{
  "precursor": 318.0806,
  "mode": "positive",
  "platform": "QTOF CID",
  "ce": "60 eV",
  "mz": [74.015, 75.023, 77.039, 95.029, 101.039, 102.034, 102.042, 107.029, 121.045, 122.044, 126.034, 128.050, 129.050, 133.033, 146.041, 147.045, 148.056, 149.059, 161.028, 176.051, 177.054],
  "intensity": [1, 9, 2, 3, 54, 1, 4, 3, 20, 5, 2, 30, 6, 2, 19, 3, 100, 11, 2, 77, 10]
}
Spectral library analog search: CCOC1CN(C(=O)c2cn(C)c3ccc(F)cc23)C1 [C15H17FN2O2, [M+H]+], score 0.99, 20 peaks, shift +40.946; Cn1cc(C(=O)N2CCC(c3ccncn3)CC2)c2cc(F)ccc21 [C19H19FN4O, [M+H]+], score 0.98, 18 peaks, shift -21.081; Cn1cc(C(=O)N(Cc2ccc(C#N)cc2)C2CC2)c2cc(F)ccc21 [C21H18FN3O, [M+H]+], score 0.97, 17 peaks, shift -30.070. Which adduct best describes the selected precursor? [M+H]+. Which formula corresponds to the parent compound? C16H13ClFN3O. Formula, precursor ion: C16H14ClFN3O+. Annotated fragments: 176.051 C10H7FNO+; 148.056 C9H7FN+; 146.041 C9H5FN+; 128.050 C9H6N+; 75.023 C6H3+. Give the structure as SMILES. Cn1cc(C(=O)NCc2ccc(Cl)cn2)c2cc(F)ccc21.
